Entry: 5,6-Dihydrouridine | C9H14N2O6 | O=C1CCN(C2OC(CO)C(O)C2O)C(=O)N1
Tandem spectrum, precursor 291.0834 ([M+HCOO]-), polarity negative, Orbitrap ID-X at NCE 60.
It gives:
S [over 30%]: 41.998 [CNO-], 44.998 | M [5 to 30%]: 84.009 [C3H2NO2-], 112.040 [C5H6NO2-], 59.013 [C2H3O2-], 70.029 [C3H4NO-] | W [up to 5%]: 113.035 [C4H5N2O2-], 71.013 [C3H3O2-]
